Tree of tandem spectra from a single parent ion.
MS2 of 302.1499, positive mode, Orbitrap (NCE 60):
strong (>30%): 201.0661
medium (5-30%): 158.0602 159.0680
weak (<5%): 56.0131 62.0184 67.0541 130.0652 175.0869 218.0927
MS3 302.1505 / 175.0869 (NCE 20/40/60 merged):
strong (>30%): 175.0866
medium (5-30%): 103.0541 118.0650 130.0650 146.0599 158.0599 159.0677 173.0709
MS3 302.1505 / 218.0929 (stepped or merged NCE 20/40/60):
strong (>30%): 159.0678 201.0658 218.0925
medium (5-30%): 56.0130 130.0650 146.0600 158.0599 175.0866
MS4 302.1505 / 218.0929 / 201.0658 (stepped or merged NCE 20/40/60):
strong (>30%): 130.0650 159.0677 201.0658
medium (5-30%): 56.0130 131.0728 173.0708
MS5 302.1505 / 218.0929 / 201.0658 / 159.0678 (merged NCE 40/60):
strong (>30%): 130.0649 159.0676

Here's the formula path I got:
C16H20N3O3+, minus C6H9NO2 gives C10H11N2O+
C16H20N3O3+, minus C5H8O gives C11H12N3O2+, minus H3N gives C11H9N2O2+, minus CNO gives C10H9NO+
Adduct: [M+H]+
Formula: C16H19N3O3
Smiles: C1COCCC1NC(=O)NCc1cncc(-c2ccoc2)c1
